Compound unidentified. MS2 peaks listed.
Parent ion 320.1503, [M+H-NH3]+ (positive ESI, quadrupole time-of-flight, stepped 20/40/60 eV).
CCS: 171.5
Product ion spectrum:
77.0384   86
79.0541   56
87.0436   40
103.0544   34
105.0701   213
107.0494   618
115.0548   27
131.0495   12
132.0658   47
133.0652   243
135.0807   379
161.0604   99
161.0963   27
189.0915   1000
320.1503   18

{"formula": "C17H24N2O5", "smiles": "CCOc1ccc(CC(CNC(=O)C2COCCO2)C(N)=O)cc1"}
